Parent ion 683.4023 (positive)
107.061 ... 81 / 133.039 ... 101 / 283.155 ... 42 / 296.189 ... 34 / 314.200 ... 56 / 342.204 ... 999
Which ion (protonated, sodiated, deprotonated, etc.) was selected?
[2M+H]+
So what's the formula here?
C17H23N7O
State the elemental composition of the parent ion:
C34H47N14O2+
Identify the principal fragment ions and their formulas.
342.204 C17H24N7O+, 133.039 C7H5N2O+, 107.061 C6H7N2+
What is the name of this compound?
3-methyl-N-[3-(2,3,3-trimethylbutyl)-1H-pyrazol-5-yl]-3H-[1,2,3]triazolo[4,5-b]pyridine-6-carboxamide
Candidate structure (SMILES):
CC(Cc1cc(NC(=O)c2cnc3c(c2)nnn3C)[nH]n1)C(C)(C)C
MS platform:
Bruker timsTOF Pro 2
Energy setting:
20/40/60 eV combined
Collision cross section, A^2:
284.5
